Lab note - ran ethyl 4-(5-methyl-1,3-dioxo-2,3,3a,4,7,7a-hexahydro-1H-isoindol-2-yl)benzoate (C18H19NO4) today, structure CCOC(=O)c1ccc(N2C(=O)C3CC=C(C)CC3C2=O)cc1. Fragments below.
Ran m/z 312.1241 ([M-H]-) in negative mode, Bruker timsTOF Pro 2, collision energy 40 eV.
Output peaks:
|m/e|relative abundance %|Annotation|
|---|---|---|
|284.1325|2||
|282.1127|2|C17H16NO3-|
|254.0831|4|C15H12NO3-|
|164.0719|80|C9H10NO2-|
|147.0442|22|C9H7O2-|
|136.0399|23|C7H6NO2-|
|135.0326|100|C7H5NO2-|
|92.0512|13|C6H6N-|
|91.0431|48|C6H5N-|
CCS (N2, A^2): 180.8
